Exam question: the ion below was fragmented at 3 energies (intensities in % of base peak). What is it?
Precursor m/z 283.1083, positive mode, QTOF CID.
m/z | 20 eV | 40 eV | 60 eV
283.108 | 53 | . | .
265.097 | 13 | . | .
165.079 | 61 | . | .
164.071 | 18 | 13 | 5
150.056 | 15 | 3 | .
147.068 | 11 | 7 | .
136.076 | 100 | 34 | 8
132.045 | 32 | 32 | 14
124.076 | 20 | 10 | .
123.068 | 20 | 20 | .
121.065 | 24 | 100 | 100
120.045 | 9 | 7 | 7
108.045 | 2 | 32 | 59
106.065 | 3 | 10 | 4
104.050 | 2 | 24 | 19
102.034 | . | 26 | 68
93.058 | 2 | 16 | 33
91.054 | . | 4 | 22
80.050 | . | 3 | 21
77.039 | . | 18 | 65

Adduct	[M+H]+
Fragments	265.097 C16H13N2O2+; 165.079 C9H11NO2+; 164.071 C9H10NO2+; 150.056 C8H8NO2+; 147.068 C9H9NO+; 136.076 C8H10NO+; 132.045 C8H6NO+; 124.076 C7H10NO+
Formula	C16H14N2O3
Smiles	COc1ccc(NC(=O)COc2ccccc2C#N)cc1
